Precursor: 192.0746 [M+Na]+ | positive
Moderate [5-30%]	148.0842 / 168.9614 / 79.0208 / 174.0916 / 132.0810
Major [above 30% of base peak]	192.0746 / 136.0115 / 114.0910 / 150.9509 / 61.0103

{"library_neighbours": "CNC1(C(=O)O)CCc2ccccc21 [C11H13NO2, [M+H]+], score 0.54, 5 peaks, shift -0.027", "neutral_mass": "169.0851", "candidate_formulas": "C7H11N3O2 (+1.5 ppm)", "formula": "C7H11N3O2", "fragments": "148.0842 C6H11N3Na+; 136.0115 C3H3N3NaO2+", "smiles": "CC(C)(C)n1cc(C(=O)O)nn1", "instrument": "Orbitrap ID-X", "collision_energy": "NCE 20"}
